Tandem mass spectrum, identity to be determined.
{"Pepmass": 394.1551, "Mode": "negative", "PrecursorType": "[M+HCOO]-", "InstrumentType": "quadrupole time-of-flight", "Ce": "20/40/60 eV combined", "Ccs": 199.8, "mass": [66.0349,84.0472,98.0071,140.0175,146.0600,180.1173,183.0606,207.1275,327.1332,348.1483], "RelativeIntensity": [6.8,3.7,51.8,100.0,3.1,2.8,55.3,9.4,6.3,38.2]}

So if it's [M+HCOO]-, the molecule itself is 394.1551 - 44.9982 = 349.1569 Da.
Taking C16H23N5O2S from the 52 candidates at 10 ppm (-1.0 ppm error, RDBE 8).
Taking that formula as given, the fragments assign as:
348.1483 C16H22N5O2S-, loss of formic acid from the adduct (CH2O2)
183.0606 C8H11N2OS-, loss of C9H13N3O3
140.0175 C6H6NOS-, loss of C11H18N4O3
98.0071 C4H4NS-, loss of C13H20N4O4
84.0472 C4H6NO-, loss of C13H18N4O3S
66.0349 C4H4N-, loss of C13H20N4O4S
With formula C16H23N5O2S, the structure that explains the spectrum is Cc1csc(C2CN(C(=O)NCC(C)Cn3cccn3)CCO2)n1.
